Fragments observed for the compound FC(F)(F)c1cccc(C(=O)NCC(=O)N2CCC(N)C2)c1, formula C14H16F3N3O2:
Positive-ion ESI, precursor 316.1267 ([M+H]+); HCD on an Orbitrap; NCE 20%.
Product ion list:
strong (>30%): 87.0915 316.1265
medium (5-30%): 70.0650 230.0424
weak (<5%): 173.0211 202.0473 298.1162
